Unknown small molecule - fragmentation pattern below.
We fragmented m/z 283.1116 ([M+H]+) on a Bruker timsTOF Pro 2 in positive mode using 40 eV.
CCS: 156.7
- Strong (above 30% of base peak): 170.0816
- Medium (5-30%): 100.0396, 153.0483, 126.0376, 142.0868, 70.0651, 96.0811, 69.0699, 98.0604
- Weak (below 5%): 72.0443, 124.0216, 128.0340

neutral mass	282.1038
precursor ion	C13H19N2O3S+
formula	C13H18N2O3S
rdbe	6
name	5-methyl-3-[2-(4-methyl-1,3-thiazol-2-yl)morpholin-4-yl]oxolan-2-one
smiles	Cc1csc(C2CN(C3CC(C)OC3=O)CCO2)n1
